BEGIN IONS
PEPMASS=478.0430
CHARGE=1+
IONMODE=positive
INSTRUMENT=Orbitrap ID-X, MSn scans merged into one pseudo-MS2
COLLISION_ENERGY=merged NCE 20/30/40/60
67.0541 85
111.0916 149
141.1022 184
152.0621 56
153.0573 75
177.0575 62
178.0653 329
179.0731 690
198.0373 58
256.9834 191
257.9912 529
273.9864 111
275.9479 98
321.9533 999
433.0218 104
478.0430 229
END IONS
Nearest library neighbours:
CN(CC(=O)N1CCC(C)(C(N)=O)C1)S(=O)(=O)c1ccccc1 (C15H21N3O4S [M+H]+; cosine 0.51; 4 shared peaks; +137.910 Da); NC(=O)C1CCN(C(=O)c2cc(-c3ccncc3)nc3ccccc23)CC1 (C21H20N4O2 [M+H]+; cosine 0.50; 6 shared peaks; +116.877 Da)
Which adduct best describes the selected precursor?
[M+H]+
Neutral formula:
C20H20BrN3O4S
Report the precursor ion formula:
C20H21BrN3O4S+
Neutral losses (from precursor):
CH3NO (formamide (or NH3 + CO)) to 433.0218
Ring/double-bond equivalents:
12
Is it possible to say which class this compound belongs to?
Organoheterocyclic compounds / Benzothiazines
Propose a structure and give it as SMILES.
NC(=O)C1CCN(C(=O)CN2c3ccc(Br)cc3-c3ccccc3S2(=O)=O)CC1
So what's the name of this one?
1-[(9-BROMO-5,5-DIOXIDO-6H-DIBENZO[C,E][1,2]THIAZIN-6-YL)ACETYL]-4-PIPERIDINECARBOXAMIDE
